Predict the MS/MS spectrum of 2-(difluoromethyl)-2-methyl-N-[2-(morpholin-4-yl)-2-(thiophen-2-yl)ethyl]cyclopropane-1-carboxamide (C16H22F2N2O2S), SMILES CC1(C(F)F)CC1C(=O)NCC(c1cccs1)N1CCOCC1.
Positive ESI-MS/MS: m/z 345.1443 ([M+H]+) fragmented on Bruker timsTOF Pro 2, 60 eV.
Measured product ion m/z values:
Big peaks: [85.0449 [C5H6F+]; 126.0375 [C6H8NS+]; 97.0107 [C5H5S+]; 113.0400 [C6H6FO+]]
Mid-size peaks: [99.0265 [C5H7S+]; 134.0062 [C7H4NS+]; 93.0573 [C6H7N+]; 77.0198 [C3H3F2+]]
Collision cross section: 172.6
